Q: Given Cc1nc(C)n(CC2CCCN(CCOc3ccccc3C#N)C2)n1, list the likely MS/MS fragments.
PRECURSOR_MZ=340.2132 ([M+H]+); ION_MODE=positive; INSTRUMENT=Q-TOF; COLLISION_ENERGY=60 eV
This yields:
strong (>30%): 146.0608 189.1031 82.0654 110.0968 136.0875
medium (5-30%): 120.0454 96.0814 91.0545 119.0494 97.0885 150.1033 98.0715 118.0657 79.0544 102.0340 178.1343
